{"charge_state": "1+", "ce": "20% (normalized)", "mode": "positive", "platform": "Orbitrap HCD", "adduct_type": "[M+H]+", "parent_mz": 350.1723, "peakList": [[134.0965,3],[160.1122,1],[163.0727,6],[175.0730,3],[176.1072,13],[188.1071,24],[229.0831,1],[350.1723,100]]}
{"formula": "C18H19N7O", "groups": "amide, benzene ring, pyrimidine", "smiles": "CCN(C(=O)C1CN(c2cc(-n3cncn3)ncn2)C1)c1ccccc1"}
